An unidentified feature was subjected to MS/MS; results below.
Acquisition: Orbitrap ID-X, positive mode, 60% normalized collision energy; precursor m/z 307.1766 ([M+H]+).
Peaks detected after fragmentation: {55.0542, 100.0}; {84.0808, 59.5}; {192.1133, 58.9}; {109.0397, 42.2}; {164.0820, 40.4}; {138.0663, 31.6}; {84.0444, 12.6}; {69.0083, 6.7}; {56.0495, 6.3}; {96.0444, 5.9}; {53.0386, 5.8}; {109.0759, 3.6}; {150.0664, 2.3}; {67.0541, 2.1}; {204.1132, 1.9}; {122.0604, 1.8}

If [M+H]+ is correct, the neutral compound is 307.1766 - 1.0073 = 306.1693 Da.
For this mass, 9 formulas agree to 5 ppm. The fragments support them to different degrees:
C15H22N4O3 +0.4 ppm, 100%
C10H23ClN8O +3.2 ppm, 54%
C9H23N8O2P +3.8 ppm, 89%
C15H22N4O3 explains the most fragment signal, so it is taken as the formula (+0.4 ppm, 7 rings plus double bonds).
Fragment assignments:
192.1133 C10H14N3O+, loss of C5H9NO2
164.0820 C8H10N3O+, loss of C7H13NO2
138.0663 C6H8N3O+, loss of C9H15NO2
109.0397 C5H5N2O+, loss of C10H18N2O2
96.0444 C5H6NO+, loss of C10H17N3O2
84.0808 C5H10N+, loss of C10H13N3O3; tetrahydropyridinium (piperidine type)
84.0444 C4H6NO+, loss of C11H17N3O2
56.0495 C3H6N+, loss of C12H17N3O3
55.0542 C4H7+, loss of C11H16N4O3
Substructures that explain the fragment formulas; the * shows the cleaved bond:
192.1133 *C1CCCN(c2nc(C)cc(=O)[nH]2)C1
109.0397 *c1nc(C)cc(=O)[nH]1
84.0808 *C1CCCN(*)C1
55.0542 *CC1CC1
What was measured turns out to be Cc1cc(=O)[nH]c(N2CCCC(NC(=O)OCC3CC3)C2)n1, i.e. C15H22N4O3.
